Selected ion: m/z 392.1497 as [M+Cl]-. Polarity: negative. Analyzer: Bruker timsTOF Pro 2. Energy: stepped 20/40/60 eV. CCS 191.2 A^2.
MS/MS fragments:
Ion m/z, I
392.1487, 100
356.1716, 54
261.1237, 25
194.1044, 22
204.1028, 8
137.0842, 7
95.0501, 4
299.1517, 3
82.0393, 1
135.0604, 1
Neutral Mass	357.1801
Precursor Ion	C18H23ClN5O3-
Fragments	356.1716 C18H22N5O3-; 261.1237 C14H17N2O3-; 194.1044 C8H12N5O-
Neutral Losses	ClH (hydrogen chloride) to 356.1716
Formula	C18H23N5O3
Rdbe	10
Groups	amide; methoxy; benzene ring
Smiles	CNC(=O)C1Cn2c(C)nnc2CN1C(=O)CCc1cccc(OC)c1
Name	7-[3-(3-methoxyphenyl)propanoyl]-N,3-dimethyl-5H,6H,7H,8H-[1,2,4]triazolo[4,3-a]pyrazine-6-carboxamide
